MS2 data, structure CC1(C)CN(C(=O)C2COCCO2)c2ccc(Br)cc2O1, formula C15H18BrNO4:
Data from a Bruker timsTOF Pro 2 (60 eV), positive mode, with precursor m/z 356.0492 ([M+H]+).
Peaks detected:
strong (> 30 %)	87.044 120.045 148.077 157.961 160.077 186.963 197.956 200.072
medium (5–30 %)	108.045 119.037 132.045 133.053 142.950 146.060 163.100 170.945 172.076 185.955 186.092 213.951
Collision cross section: 171.0
